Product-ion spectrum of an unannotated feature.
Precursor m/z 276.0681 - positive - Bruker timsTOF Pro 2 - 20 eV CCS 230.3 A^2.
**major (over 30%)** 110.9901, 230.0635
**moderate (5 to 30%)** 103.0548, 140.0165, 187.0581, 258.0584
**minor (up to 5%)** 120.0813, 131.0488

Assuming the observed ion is [M+H]+, M is 276.0681 - 1.0073 = 275.0608 Da.
For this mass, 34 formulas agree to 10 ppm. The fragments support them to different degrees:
C9H14ClN5OS +0.2 ppm, 74%
C8H14N5O2PS +0.9 ppm, 77%
C14H13NO3S -2.9 ppm, 100%
Fragment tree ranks C14H13NO3S first (-2.9 ppm, RDBE 9).
Assign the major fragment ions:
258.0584 C14H12NO2S+, loss of water (H2O)
230.0635 C13H12NOS+, loss of formic acid (or H2O + CO) (CH2O2)
140.0165 C6H6NOS+, loss of C8H8O2
131.0488 C9H7O+, loss of C5H7NO2S
110.9901 C5H3OS+, loss of C9H11NO2
103.0548 C8H7+, loss of C6H7NO3S
Q: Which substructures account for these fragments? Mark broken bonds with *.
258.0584 *C(=O)C(CNC(=O)c1cccs1)c1ccccc1
230.0635 *C(CNC(=O)c1cccs1)c1ccccc1
140.0165 *CNC(=O)c1cccs1
131.0488 *CC(C(*)=O)c1ccccc1
With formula C14H13NO3S, the structure that explains the spectrum is O=C(NCC(C(=O)O)c1ccccc1)c1cccs1.
